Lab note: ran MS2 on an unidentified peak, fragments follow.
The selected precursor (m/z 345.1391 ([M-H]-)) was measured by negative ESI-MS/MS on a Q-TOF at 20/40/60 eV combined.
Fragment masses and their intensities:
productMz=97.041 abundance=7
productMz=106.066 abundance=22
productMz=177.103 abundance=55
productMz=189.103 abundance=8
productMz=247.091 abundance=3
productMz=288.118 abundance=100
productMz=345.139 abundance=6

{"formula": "C17H22N4O2S", "smiles": "N(Cc1csc(CC(=O)NC)n1)c1ccc(C(=O)NCC)cc1C"}
